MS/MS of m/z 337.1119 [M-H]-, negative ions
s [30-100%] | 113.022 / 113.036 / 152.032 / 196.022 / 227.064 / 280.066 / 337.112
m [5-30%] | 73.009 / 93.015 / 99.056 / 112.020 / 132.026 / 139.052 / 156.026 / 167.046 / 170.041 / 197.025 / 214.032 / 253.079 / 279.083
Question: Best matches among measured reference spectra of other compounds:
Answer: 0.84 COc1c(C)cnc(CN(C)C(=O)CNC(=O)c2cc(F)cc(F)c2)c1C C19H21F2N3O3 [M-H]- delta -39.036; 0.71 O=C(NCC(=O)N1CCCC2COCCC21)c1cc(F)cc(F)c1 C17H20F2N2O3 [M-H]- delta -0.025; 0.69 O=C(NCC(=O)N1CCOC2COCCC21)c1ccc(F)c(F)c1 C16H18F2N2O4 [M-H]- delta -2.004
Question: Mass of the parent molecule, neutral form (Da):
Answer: 338.1190
Question: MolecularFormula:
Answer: C15H16F2N4O3
Question: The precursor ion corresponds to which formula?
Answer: C15H15F2N4O3-
Question: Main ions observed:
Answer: 227.064 C10H9F2N2O2-, 196.022 C9H4F2NO2-, 152.032 C8H4F2N-, 113.036 C4H5N2O2-, 113.022 C6H3F2-
Question: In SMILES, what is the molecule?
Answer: Cc1noc(C(C)N(C)C(=O)CNC(=O)c2cc(F)cc(F)c2)n1
Question: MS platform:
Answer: Bruker timsTOF Pro 2
Question: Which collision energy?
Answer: stepped 20/40/60 eV
Question: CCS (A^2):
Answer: 178.8
